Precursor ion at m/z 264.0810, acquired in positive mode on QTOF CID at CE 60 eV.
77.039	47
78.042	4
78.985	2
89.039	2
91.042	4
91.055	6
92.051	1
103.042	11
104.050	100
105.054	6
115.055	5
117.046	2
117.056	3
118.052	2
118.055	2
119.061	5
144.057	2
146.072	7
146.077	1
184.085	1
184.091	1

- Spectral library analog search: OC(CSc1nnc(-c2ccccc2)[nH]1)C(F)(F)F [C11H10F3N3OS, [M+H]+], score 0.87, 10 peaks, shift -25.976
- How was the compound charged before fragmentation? [M+H]+
- Neutral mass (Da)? 263.0728
- What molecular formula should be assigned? C12H13N3O2S
- Product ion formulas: 146.072 C8H8N3+; 77.039 C6H5+
- List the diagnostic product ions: 77.039 = phenyl
- rdbe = 8
- Putative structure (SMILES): C=CCn1c(-c2ccccc2)nnc1S(C)(=O)=O
- Compound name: 3-methanesulfonyl-5-phenyl-4-(prop-2-en-1-yl)-4H-1,2,4-triazole
